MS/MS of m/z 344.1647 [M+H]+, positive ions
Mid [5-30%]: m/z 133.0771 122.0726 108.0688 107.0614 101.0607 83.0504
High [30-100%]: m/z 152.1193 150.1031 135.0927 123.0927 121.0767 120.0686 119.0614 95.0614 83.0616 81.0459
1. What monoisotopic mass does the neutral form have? 343.1566
2. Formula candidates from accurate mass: C16H21N7S (-1.4 ppm), C15H25N3O4S (+2.5 ppm), C18H22ClN5 (+3.1 ppm), C13H27F2N3OS2 (+3.1 ppm), C10H23F2N7O2S (-8.1 ppm); 52 CHNOPSFCl formulas within 10 ppm
3. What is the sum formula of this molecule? C15H25N3O4S
4. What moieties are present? ester, sulfonamide, piperidine, pyrazole
5. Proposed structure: C(CCCS(=O)(=O)N1CCCC(c2ccn[nH]2)C1)C(=O)OCC
6. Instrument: Bruker timsTOF Pro 2
7. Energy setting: 60 eV
8. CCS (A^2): 177.1
